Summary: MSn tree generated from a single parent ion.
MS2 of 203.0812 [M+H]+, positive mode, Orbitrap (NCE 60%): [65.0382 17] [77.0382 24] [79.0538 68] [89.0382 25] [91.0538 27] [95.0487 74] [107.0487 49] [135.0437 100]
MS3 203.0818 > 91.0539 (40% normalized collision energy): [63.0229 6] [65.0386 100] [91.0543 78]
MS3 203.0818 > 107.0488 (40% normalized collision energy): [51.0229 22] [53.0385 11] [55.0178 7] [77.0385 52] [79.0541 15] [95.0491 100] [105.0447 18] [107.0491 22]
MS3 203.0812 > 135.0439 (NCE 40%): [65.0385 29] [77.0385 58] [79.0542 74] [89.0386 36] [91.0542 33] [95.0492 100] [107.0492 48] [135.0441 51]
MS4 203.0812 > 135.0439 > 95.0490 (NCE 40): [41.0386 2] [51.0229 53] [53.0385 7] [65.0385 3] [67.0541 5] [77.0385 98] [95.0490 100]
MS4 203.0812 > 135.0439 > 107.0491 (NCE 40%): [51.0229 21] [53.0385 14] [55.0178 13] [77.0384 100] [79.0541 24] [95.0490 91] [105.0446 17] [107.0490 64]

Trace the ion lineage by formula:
C11H11N2O2+ -(C4H4N2O2)-> C7H7+
C11H11N2O2+ -(C4H4N2O)-> C7H7O+
C11H11N2O2+ -(C3H4N2)-> C8H7O2+ -(C2O)-> C6H7O+
C11H11N2O2+ -(C3H4N2)-> C8H7O2+ -(CO)-> C7H7O+
1. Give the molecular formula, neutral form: C11H10N2O2
2. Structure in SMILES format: O=C(O)c1cccc(Cn2cccn2)c1
